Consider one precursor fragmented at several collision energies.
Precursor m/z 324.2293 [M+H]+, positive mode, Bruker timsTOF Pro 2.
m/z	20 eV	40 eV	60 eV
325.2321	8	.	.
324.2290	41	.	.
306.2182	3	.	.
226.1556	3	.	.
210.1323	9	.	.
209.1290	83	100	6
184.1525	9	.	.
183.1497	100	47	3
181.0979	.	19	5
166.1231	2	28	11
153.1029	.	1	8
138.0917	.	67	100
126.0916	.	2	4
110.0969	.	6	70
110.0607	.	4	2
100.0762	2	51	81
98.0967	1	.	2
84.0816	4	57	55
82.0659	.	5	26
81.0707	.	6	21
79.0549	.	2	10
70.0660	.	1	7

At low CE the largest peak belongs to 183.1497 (C10H19N2O+); by high CE, 138.0917 (C8H12NO+) is largest.
{"fragments": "209.1290 C11H17N2O2+, 183.1497 C10H19N2O+, 181.0979 C9H13N2O2+, 166.1231 C10H16NO+, 138.0917 C8H12NO+, 110.0969 C7H12N+, 100.0762 C5H10NO+, 84.0816 C5H10N+", "formula": "C17H29N3O3", "smiles": "O=C(NC1CCC(O)CC1)N1CCC(N2CCCCC2=O)CC1"}
